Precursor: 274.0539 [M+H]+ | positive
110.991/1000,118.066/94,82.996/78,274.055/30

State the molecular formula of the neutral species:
C14H11NO3S
What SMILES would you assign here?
O=C(O)C1CN(C(=O)c2ccsc2)c2ccccc21
Instrument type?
Bruker timsTOF Pro 2
Collision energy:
stepped 20/40/60 eV
